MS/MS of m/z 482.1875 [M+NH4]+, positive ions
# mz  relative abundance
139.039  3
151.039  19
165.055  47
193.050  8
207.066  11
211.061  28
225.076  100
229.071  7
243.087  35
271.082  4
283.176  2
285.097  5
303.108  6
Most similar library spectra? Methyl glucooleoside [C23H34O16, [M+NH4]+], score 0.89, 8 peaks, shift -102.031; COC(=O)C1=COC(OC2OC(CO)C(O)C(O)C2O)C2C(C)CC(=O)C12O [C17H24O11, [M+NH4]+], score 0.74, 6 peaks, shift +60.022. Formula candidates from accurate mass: C29H21FN2O3 (+0.1 ppm), C15H31Cl2FN6O3S (-0.6 ppm), C19H28O13 (+1.5 ppm), C20H27ClF6O3 (-3.5 ppm), C19H22ClF5N6 (+4.8 ppm); 148 CHNOPSFCl formulas within 5 ppm. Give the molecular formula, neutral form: C19H28O13. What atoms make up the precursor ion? C19H32NO13+. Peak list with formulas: 243.087 C11H15O6+, 225.076 C11H13O5+, 211.061 C10H11O5+, 165.055 C9H9O3+, 151.039 C8H7O3+. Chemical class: Prenol lipids / Terpene glycosides. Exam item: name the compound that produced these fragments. Diderroside. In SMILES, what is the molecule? COC(=O)C1=COC(OC2OC(CO)C(O)C(O)C2O)C(C(C)OC(C)=O)C1CC(=O)O. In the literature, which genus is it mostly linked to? Calycophyllum. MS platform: Orbitrap ID-X. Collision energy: NCE 20.
